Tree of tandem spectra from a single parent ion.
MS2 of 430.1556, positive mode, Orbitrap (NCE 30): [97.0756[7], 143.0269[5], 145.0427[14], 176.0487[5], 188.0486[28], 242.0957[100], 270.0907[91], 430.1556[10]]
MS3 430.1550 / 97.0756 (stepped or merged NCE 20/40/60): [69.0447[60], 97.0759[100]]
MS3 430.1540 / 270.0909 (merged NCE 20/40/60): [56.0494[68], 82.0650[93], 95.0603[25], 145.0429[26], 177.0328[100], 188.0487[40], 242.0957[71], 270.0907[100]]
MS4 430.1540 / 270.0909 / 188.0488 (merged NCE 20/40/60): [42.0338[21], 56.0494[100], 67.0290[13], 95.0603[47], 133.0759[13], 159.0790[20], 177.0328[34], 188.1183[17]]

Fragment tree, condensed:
C20H24N5O4S+, minus C15H15N3O4S gives C5H9N2+
C20H24N5O4S+, minus C9H8N2O gives C11H16N3O3S+, minus C5H6O gives C6H10N3O2S+
ADDUCT	[M+H]+
FORMULA	C20H23N5O4S
NAME	1-[(1-ETHYL-1H-IMIDAZOL-4-YL)SULFONYL]-N-[3-(1,2-OXAZOL-5-YL)PHENYL]PIPERIDINE-4-CARBOXAMIDE
SMILES	CCn1cnc(S(=O)(=O)N2CCC(C(=O)Nc3cccc(-c4ccno4)c3)CC2)c1
